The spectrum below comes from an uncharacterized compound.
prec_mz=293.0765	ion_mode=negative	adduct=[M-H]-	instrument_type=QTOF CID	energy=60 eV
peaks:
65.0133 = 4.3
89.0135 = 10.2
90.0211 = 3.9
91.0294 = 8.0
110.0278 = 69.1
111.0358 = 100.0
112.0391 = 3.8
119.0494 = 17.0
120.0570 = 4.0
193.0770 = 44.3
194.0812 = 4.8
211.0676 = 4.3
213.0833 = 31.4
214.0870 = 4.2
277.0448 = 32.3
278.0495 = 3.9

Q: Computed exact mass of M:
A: 294.0838
Q: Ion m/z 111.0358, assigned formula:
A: C5H4FN2-
Q: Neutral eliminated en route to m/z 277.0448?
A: CH4
Q: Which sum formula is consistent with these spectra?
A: C14H15FN2O2S
Q: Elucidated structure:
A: CC(C)c1cccc(S(=O)(=O)Nc2ccncc2F)c1
Q: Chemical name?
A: N-(3-fluoropyridin-4-yl)-3-(propan-2-yl)benzene-1-sulfonamide
